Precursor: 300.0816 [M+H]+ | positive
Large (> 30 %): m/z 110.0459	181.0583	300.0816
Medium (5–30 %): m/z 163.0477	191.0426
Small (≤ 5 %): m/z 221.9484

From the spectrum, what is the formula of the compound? C10H8F3N7O. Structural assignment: FC(F)(F)Cn1ccc(Cc2nc(-c3ncn[nH]3)no2)n1. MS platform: Orbitrap ID-X. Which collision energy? NCE 20.
